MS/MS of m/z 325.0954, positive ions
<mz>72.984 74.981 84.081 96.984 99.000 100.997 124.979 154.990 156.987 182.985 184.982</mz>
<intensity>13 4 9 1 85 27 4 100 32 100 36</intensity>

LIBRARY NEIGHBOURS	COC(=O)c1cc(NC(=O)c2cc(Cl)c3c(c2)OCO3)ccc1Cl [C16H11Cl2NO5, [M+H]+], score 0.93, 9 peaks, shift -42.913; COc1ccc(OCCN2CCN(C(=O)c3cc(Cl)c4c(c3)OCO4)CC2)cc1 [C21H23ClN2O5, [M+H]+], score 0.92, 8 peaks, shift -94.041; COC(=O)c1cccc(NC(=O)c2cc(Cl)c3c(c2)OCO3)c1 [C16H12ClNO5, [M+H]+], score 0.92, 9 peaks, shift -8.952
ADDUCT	[M+H]+
FORMULA	C15H17ClN2O4
FRAGMENTS	182.985 C8H4ClO3+; 154.990 C7H4ClO2+; 124.979 C6H2ClO+; 99.000 C5H4Cl+; 84.081 C5H10N+
SMILES	NC(=O)CC1CCCCN1C(=O)c1cc(Cl)c2c(c1)OCO2
INSTRUMENT	Bruker timsTOF Pro 2
COLLISION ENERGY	60 eV
CCS	172.7
